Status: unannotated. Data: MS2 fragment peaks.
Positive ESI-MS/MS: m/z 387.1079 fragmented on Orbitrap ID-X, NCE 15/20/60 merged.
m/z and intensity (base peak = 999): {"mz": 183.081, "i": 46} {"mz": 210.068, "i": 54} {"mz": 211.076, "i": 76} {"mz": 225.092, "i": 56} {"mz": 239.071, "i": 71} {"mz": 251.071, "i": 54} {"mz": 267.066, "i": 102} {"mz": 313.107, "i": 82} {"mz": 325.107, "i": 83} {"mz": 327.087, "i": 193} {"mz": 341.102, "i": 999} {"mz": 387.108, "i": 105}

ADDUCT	[M+H]+
FORMULA	C20H18O8
GROUPS	lactone, ketone, phenol, methoxy, benzene ring
SMILES	COc1c(C2=CC(=O)CC(OC)C(=O)O2)cc(O)c(-c2ccc(O)cc2)c1O
